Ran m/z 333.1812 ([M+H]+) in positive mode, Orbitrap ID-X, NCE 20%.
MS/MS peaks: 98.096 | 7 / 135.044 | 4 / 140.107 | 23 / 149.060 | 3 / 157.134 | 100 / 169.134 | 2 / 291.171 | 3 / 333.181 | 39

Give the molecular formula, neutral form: C18H24N2O4
Structure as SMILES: CC(=O)N1CCC(CNC(=O)CCc2cccc3c2OCO3)CC1
